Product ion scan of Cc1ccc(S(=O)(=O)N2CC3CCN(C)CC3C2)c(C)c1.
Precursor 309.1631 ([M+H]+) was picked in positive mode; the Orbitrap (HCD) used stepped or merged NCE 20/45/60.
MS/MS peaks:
30-100% at m/z 309.163 110.096.
5-30% at m/z 139.123 105.069 98.096 97.088 96.080 83.072 82.065 68.049 58.065 44.049.
0-5% at m/z 169.031 123.080 108.080 94.065 84.080 79.054.
